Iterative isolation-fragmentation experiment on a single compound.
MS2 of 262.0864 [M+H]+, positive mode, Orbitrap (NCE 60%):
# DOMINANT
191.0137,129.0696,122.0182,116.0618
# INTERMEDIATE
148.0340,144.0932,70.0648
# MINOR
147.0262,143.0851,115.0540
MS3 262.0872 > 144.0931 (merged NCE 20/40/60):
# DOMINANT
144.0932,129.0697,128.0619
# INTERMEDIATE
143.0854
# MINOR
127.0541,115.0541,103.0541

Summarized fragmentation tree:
C12H15F3NS+ -(CH3F3NS)-> C11H12+
{"formula": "C12H14F3NS", "smiles": "FC(F)(F)Sc1ccc(C2CCCNC2)cc1"}
